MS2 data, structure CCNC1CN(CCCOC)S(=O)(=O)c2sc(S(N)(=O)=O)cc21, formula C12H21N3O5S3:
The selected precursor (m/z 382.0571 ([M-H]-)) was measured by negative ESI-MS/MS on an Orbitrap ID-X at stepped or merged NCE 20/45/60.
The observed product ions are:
strong (>30%): 77.9649 [NO2S-] 382.0555 [C12H20N3O5S3-]
medium (5-30%): 80.9798 [C4HS-] 217.0100 [C7H9N2O2S2-]
weak (<5%): 154.0323 159.9524 [C4H2NO2S2-] 194.0634 303.0832 [C12H19N2O3S2-]
